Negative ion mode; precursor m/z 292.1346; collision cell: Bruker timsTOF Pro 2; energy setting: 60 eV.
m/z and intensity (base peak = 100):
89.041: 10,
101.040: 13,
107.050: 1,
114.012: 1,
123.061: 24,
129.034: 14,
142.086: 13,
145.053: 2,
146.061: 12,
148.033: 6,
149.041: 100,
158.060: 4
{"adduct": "[M-H]-", "formula": "C16H20FNO3", "groups": "carboxylic acid, amide, benzene ring, piperidine, aryl fluoride", "smiles": "O=C(O)CC1CCN(C(=O)Cc2cc(C)ccc2F)CC1", "name": "2-{1-[2-(2-fluoro-5-methylphenyl)acetyl]piperidin-4-yl}acetic acid"}
